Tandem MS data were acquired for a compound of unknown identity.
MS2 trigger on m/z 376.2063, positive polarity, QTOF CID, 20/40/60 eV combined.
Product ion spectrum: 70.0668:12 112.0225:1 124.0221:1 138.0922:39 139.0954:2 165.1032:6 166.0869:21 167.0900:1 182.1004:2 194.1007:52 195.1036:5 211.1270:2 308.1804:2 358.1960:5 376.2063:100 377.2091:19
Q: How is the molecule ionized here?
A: [M+H]+
Q: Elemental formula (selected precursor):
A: C20H30N3O2S+
Q: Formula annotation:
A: C20H29N3O2S
Q: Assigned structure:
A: O=C(NCCc1nc(C2CCCCC2)cs1)C1CCCN1C(=O)C1CC1
